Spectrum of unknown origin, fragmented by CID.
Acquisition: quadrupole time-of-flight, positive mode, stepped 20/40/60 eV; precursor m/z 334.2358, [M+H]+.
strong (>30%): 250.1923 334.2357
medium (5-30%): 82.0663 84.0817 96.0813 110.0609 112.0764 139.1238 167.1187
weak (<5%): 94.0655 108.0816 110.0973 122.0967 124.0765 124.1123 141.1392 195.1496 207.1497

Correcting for [M+H]+, the parent compound comes out at 334.2358 - 1.0073 = 333.2285 Da.
Mass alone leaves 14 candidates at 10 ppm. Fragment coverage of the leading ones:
C13H28FN7O2 -1.0 ppm, 52%
C18H30F3NO +1.7 ppm, 85%
C16H27N7O +2.4 ppm, 100%
C14H32N5O2P -2.5 ppm, 52%
m/z 167.1187 fits C9H15N2O+ from C16H27N7O but has no sub-formula in C18H30F3NO.
The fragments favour C16H27N7O (+2.4 ppm; RDBE 7).
Which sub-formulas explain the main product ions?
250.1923 C14H24N3O+, loss of C2H4N4
167.1187 C9H15N2O+, loss of C7H13N5
112.0764 C6H10NO+, loss of C10H18N6
84.0817 C5H10N+, loss of C11H18N6O
82.0663 C5H8N+, loss of C11H20N6O
Observed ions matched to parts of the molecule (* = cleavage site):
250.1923 *CN1CCC2(CCN(C(=O)C3CCN(C)C3)C2)C1
112.0764 *C(=O)C1CCN(C)C1
84.0817 *C1CCN(C)C1
82.0663 *C1CCN(C)C1
Here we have 2-[(2-methyl-2H-1,2,3,4-tetrazol-5-yl)methyl]-7-(1-methylpyrrolidine-3-carbonyl)-2,7-diazaspiro[4.4]nonane, C16H27N7O, whose SMILES is CN1CCC(C(=O)N2CCC3(CCN(Cc4nnn(C)n4)C3)C2)C1.
